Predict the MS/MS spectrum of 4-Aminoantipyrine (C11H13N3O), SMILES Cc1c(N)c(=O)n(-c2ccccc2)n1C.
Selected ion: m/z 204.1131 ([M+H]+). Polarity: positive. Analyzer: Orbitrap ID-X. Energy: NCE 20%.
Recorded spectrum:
minor | 44.0494 58.0650 104.0494 145.0760 158.0601 173.0713 189.0900
intermediate | 83.0602 85.0759 94.0650 111.0552 146.0601 159.0918 187.0869
dominant | 56.0494 204.1136
